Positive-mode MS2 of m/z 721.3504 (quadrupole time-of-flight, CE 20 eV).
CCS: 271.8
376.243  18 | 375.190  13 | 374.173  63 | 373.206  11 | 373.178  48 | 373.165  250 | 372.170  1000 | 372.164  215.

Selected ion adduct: [2M+Na]+. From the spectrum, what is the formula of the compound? C21H23N3O2. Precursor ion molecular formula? C42H46N6NaO4+.
